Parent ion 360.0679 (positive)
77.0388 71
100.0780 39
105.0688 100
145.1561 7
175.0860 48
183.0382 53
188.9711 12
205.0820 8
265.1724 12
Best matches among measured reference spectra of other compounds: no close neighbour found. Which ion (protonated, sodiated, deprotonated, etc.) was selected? [M+Na]+. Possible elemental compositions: C16H16FNO4S (+0.8 ppm), C15H14F2N3O2P (-1.5 ppm), C11H11F4N5O3 (-3.3 ppm), C14H16ClN5OS (+6.7 ppm); 80 CHNOPSFCl formulas within 10 ppm. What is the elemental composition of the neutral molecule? C16H16FNO4S. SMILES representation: CN(Cc1ccccc1F)S(=O)(=O)c1ccc2c(c1)OCCO2. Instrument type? Bruker timsTOF Pro 2. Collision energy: 40 eV. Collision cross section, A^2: 183.5.
